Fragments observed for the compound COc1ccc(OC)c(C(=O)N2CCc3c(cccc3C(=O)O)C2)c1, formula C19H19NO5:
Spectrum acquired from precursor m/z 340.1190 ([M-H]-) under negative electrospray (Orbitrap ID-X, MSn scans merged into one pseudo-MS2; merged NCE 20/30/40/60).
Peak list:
(92.0267,75),(108.0215,3),(130.0660,8),(133.0291,2),(148.0165,100),(158.0610,15),(163.0398,40),(205.0532,3),(220.0766,6),(234.0559,7),(248.0713,4),(249.0790,8),(296.1286,17),(340.1186,36)
